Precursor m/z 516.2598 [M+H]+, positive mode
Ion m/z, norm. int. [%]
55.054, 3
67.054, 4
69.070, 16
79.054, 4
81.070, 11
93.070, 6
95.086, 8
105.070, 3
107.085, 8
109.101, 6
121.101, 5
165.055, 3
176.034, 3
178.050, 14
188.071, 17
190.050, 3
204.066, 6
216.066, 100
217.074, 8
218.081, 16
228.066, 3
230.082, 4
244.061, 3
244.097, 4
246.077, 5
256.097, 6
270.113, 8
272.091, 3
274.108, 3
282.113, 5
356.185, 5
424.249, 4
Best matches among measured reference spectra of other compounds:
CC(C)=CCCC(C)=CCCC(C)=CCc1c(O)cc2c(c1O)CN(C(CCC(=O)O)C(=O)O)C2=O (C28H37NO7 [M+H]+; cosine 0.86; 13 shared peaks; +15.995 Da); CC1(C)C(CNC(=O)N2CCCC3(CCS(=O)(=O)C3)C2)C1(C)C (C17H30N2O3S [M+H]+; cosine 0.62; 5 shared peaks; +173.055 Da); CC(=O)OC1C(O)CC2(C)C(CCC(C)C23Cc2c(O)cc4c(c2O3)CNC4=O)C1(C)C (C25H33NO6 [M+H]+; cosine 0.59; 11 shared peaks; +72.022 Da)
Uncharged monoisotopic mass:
515.2519
Formula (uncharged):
C28H37NO8
Which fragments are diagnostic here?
69.070 = prenyl cation
Contained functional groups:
carboxylic acid, lactam, phenol, alcohol, benzene ring, prenyl
Please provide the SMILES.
CC(C)=CCCC(C)=CCCC1(C)Oc2c(c(O)cc3c2CN(C(CCC(=O)O)C(=O)O)C3=O)CC1O
MS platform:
Orbitrap ID-X
Energy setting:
NCE 60
